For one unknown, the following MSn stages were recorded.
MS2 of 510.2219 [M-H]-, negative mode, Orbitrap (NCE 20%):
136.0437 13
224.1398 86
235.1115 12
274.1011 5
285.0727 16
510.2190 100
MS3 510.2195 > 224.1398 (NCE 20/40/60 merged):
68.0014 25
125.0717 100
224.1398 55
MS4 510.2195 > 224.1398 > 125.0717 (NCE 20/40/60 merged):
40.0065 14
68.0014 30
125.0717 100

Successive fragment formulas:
C23H36N5O4S2- -(C12H18N2O2S2)-> C11H18N3O2- -(C5H9NO)-> C6H9N2O-
{"formula": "C23H37N5O4S2", "smiles": "CCNCCS(=O)(=O)NCC1(c2ccccc2)SC(NC(=O)C(C)(C)C)=NN1C(=O)C(C)(C)C", "name": "Litronesib"}
